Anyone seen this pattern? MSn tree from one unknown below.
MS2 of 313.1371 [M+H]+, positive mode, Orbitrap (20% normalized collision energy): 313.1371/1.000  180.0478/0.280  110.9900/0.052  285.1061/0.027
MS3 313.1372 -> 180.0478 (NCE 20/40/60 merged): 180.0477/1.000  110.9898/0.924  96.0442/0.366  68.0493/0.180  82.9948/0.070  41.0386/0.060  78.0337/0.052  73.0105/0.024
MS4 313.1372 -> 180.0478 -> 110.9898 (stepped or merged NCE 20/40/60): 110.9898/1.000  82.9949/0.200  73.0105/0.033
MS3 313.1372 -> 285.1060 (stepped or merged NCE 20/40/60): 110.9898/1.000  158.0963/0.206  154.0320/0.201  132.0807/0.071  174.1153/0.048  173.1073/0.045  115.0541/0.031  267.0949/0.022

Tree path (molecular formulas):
C18H21N2OS+ -(C9H11N)-> C9H10NOS+ -(C4H7N)-> C5H3OS+
C18H21N2OS+ -(C2H4)-> C16H17N2OS+
Question: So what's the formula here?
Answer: C18H20N2OS
Question: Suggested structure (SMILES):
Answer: O=C(c1ccsc1)N1CCC(N2CCc3ccccc3C2)C1
